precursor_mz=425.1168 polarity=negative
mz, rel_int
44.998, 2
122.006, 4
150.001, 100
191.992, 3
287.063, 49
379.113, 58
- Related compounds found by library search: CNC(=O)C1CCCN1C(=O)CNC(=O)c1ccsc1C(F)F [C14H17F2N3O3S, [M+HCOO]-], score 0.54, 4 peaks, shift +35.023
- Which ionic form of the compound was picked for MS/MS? [M+HCOO]-
- Which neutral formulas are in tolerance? C16H20F4N2O2S (+1.1 ppm), C21H20N2O3S (-2.3 ppm), C13H27ClF2N2O2S2 (+4.1 ppm), C14H20N8OS2 (-4.1 ppm); 72 CHNOPSFCl formulas within 5 ppm
- Composition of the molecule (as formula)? C21H20N2O3S
- What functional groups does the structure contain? amide; methoxy; thioether; benzene ring; pyridine
- Deduced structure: COc1ccc(OCC(=O)Nc2ccc(SCc3cccnc3)cc2)cc1
- Instrument: Orbitrap ID-X
- Energy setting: NCE 15/20/60 merged
